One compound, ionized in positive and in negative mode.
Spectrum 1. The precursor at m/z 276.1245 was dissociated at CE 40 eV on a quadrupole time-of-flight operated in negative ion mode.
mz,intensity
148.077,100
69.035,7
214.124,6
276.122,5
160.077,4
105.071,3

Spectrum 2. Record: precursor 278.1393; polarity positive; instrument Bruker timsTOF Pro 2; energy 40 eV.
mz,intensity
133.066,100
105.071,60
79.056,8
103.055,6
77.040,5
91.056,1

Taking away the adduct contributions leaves 277.1318 from 276.1245 as [M-H]-; 277.1320 from 278.1393 as [M+H]+.
1. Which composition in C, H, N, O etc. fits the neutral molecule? C15H19NO4
2. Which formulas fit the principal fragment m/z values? from the [M+H]+ precursor, 133.066 C9H9O+, 105.071 C8H9+, 103.055 C8H7+, 79.056 C6H7+, 77.040 C6H5+
3. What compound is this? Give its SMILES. Cc1ccc(C(=O)N2CCC(O)(C(=O)O)CC2)cc1C
